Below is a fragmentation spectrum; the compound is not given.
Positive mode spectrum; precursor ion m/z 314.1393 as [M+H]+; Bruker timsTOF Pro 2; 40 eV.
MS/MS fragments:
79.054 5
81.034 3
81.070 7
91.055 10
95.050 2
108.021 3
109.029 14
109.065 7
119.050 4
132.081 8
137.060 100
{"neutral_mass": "313.1314", "precursor_ion": "C18H20NO4+", "fragments": "137.060 C8H9O2+, 132.081 C9H10N+, 109.065 C7H9O+, 109.029 C6H5O2+, 91.055 C7H7+", "formula": "C18H19NO4", "smiles": "C(=O)(O)C1c2ccccc2CCN1C(=O)c1ccoc1CCC"}
